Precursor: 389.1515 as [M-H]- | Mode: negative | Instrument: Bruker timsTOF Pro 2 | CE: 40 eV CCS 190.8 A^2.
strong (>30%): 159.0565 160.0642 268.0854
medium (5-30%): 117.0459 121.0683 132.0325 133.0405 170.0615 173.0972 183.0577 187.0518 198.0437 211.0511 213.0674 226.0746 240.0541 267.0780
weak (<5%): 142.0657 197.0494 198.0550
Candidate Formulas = C14H31ClN2O6S (-0.9 ppm), C11H25F3N8S2 (-2.0 ppm), C23H22N2O4 (+2.1 ppm); 122 CHNOPSFCl formulas within 10 ppm
Formula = C23H22N2O4
Smiles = Cc1ccc(OCc2ccc(C(=O)N3CCC(=O)Nc4ccccc43)o2)c(C)c1
